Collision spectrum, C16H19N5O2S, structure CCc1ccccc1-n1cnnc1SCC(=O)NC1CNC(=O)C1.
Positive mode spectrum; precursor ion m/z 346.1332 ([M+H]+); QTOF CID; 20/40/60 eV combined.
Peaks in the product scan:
84.044	215	C4H6NO+
130.066	161
142.065	53
164.053	115
170.071	51	C10H8N3+
172.087	89	C10H10N3+
174.103	63	C10H12N3+
190.044	144	C9H8N3S+
191.065	39
206.075	43	C10H12N3S+
218.075	327	C11H12N3S+
246.070	999	C12H12N3OS+
248.068	65
263.097	700	C12H15N4OS+
265.094	49
346.133	607	C16H20N5O2S+
Collision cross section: 175.6
